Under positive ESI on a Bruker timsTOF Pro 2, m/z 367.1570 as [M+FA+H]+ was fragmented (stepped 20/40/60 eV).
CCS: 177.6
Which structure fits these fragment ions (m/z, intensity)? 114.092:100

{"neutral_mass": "320.1449", "precursor_ion": "C17H21F2N4O3+", "fragments": "114.092 C6H12NO+", "formula": "C16H18F2N4O", "rdbe": "9", "groups": "amide, benzene ring, aryl fluoride", "smiles": "CC(C)C(=O)N1CCn2c(Cc3c(F)cccc3F)nnc2C1"}
